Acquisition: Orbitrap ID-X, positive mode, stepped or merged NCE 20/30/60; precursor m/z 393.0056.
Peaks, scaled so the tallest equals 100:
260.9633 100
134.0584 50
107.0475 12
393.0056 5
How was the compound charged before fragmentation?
[M+H]+
Give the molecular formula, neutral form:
C11H13IN4O4
Chemotaxonomic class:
Nucleosides, nucleotides, and analogues / Pyrrolopyrimidine nucleosides and nucleotides
Name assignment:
5-Iodotubercidin
What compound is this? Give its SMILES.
Nc1ncnc2c1c(I)cn2C1OC(CO)C(O)C1O
